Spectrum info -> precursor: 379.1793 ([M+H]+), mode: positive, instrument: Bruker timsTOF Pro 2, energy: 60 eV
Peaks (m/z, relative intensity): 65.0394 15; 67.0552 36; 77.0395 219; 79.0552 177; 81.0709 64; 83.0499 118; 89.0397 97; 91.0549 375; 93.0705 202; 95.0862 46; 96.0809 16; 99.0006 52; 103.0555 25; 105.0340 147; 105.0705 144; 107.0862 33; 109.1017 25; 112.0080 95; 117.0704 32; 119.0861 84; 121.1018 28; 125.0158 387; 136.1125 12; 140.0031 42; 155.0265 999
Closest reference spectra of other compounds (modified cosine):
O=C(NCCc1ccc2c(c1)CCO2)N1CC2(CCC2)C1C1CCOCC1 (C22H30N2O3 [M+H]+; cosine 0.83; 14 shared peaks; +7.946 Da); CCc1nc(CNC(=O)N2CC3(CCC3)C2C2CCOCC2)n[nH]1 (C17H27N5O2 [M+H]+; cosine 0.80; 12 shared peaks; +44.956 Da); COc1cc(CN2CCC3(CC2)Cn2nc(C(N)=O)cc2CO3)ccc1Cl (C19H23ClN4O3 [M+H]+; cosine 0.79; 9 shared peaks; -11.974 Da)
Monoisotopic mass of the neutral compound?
378.1710
Which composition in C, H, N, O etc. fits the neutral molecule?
C20H27ClN2O3
Top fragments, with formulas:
155.0265 C8H8ClO+, 125.0158 C7H6Cl+, 105.0705 C8H9+, 105.0340 C7H5O+, 93.0705 C7H9+, 91.0549 C7H7+, 79.0552 C6H7+, 77.0395 C6H5+
What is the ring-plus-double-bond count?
8
Q: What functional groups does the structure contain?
methoxy; urea; benzene ring; aryl chloride
Any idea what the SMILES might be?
COc1cc(CNC(=O)N2CC3(CCC3)C2C2CCOCC2)ccc1Cl
Record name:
N-[(4-chloro-3-methoxyphenyl)methyl]-1-(oxan-4-yl)-2-azaspiro[3.3]heptane-2-carboxamide
